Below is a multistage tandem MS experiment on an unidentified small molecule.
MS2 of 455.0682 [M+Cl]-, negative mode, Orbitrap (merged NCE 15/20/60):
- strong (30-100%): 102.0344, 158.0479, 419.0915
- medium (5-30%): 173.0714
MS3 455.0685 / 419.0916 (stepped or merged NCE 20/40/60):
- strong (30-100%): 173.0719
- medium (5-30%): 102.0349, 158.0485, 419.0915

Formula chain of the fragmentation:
C22H17Cl2N4O3-, minus ClH gives C22H16ClN4O3-
formula: C22H17ClN4O3
name: N-[3-chloro-4-(pyridin-4-yloxy)phenyl]-2-(3-methyl-4-oxo-3,4-dihydrophthalazin-1-yl)acetamide
smiles: Cn1nc(CC(=O)Nc2ccc(Oc3ccncc3)c(Cl)c2)c2ccccc2c1=O
